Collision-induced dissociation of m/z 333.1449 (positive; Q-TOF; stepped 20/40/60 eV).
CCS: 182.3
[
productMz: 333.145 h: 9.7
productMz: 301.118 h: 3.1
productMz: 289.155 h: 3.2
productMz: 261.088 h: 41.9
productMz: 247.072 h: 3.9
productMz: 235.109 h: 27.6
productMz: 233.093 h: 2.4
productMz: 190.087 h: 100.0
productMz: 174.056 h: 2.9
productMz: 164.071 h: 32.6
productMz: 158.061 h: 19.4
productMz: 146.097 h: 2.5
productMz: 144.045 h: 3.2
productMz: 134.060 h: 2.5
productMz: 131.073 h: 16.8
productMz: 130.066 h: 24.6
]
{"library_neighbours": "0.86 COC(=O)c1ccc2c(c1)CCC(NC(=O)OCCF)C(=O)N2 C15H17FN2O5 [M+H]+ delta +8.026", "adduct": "[M+H]+", "candidate_formulas": "C17H20N2O5 (+1.2 ppm), C10H17F5N6O (-2.3 ppm), C9H24N4O7S (+3.2 ppm), C9H25ClN6O3S (-6.4 ppm), C13H21F5N2S (+9.2 ppm); 62 CHNOPSFCl formulas within 10 ppm", "formula": "C17H20N2O5", "fragments": "261.088 C13H13N2O4+; 247.072 C12H11N2O4+; 235.109 C12H15N2O3+; 190.087 C11H12NO2+; 164.071 C9H10NO2+; 158.061 C10H8NO+; 131.073 C9H9N+; 130.066 C9H8N+", "smiles": "O=C(OC)c1ccc2c(c1)CCC(NC(=O)OCC1CC1)C(=O)N2", "name": "methyl 3-{[(cyclopropylmethoxy)carbonyl]amino}-2-oxo-2,3,4,5-tetrahydro-1H-1-benzazepine-7-carboxylate"}
